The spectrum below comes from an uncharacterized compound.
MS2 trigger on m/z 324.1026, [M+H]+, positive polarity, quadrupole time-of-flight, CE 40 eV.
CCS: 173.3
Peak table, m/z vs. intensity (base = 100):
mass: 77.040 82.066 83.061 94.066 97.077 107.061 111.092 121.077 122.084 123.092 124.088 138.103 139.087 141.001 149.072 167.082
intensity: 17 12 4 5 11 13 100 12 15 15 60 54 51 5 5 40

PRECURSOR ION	C14H18N3O4S+
FRAGMENTS	167.082 C8H11N2O2+, 139.087 C7H11N2O+, 138.103 C7H12N3+, 124.088 C6H10N3+, 123.092 C7H11N2+, 122.084 C7H10N2+, 111.092 C6H11N2+, 77.040 C6H5+
DIAGNOSTIC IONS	77.040 = phenyl
FORMULA	C14H17N3O4S
GROUPS	carboxylic acid; sulfonamide; benzene ring; pyrazole
SMILES	Cc1nn(C)c(C)c1C(NS(=O)(=O)c1ccccc1)C(=O)O
